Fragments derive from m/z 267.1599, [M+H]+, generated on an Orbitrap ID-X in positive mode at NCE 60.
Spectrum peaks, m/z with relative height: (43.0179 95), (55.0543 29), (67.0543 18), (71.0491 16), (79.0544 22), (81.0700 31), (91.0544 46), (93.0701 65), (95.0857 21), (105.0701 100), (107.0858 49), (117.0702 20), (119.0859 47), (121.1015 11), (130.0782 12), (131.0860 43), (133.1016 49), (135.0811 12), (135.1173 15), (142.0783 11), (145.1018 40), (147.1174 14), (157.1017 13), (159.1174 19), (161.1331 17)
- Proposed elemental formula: C15H22O4
- Which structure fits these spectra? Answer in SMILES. CC1CCC2C(C)C(=O)OC3OC4(C)CCC1C32O4
- Structure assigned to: Deoxyartemisinin
